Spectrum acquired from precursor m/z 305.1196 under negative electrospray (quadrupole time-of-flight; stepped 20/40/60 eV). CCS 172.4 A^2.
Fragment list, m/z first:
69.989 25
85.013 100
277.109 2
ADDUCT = [M-H]-
FORMULA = C13H18N6OS
RDBE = 8
GROUPS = amide
SMILES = CCc1nnsc1C(=O)NCc1nnc2n1CCCCC2
